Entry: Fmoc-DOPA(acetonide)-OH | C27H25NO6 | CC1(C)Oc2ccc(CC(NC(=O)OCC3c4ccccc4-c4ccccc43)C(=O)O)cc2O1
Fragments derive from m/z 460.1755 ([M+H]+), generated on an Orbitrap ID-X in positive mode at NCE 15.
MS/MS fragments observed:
**DOMINANT (30-100%)** 179.0854 [C14H11+]; 221.0809 [C12H13O4+]; 238.1073 [C12H16NO4+]
**INTERMEDIATE (5-30%)** 192.1018 [C11H14NO2+]; 220.0969 [C12H14NO3+]
**MINOR (0-5%)** 264.0859 [C13H14NO5+]
